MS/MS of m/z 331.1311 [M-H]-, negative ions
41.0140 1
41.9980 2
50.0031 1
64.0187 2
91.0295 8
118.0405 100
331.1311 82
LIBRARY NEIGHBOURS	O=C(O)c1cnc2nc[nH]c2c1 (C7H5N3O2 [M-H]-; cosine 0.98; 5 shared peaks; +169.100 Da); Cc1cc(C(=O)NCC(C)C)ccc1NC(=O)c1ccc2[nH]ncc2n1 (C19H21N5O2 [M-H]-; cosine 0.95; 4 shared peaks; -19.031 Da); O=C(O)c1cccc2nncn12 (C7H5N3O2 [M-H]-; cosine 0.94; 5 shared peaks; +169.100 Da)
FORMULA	C18H16N6O
FRAGMENTS	118.0405 C6H4N3-
RDBE	14
GROUPS	amide, benzene ring, pyridine, pyrazole
SMILES	Cc1cc(C)n(-c2ccc(NC(=O)c3[nH]nc4ncccc34)cc2)n1
INSTRUMENT	Orbitrap ID-X
COLLISION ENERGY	stepped or merged NCE 20/45/60
